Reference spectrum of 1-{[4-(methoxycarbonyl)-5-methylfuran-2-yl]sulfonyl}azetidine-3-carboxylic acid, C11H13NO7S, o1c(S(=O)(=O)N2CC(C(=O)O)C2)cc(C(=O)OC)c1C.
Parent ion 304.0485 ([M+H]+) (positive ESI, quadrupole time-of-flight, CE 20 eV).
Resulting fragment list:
141.056	12
153.055	14
155.035	13
174.056	17
179.072	11
203.002	88
206.082	100
240.088	16
